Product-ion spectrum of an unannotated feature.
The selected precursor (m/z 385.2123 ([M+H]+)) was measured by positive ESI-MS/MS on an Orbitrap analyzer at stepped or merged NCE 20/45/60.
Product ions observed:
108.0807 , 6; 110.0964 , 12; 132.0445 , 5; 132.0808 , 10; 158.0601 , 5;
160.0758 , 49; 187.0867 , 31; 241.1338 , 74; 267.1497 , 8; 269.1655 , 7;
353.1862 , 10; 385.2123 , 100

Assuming [M+H]+, what neutral mass results? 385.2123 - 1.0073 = 384.2050 Da.
Only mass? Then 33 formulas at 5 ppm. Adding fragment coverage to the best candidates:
C22H28N2O4 +0.3 ppm, 100%
C16H29N6O3P +3.0 ppm, 61%
C15H25FN8O3 +4.3 ppm, 61%
The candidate C22H28N2O4 wins on explained fragment intensity; error +0.3 ppm, RDBE 10.
Major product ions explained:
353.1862 C21H25N2O3+, loss of methanol (CH4O)
267.1497 C17H19N2O+, loss of C5H10O3
241.1338 C15H17N2O+, loss of C7H12O3
187.0867 C11H11N2O+, loss of C11H18O3
160.0758 C10H10NO+, loss of C12H19NO3
132.0808 C9H10N+, loss of C13H19NO4
110.0964 C7H12N+, loss of C15H17NO4
Likely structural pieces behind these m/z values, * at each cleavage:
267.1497 *C1CC2N(CCC23C(=O)Nc2ccccc23)CC1CC
187.0867 *C1N(*)CCC12C(=O)Nc1ccccc12
160.0758 *CCC1(*)C(=O)Nc2ccccc21
So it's CCC1CN2CCC3(C(=O)Nc4ccccc43)C2CC1C(=COC)C(=O)OC, which fits C22H28N2O4.
Ontology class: Indolizidines
Documented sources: Uncaria rhynchophylla, Uncaria tomentosa, among others
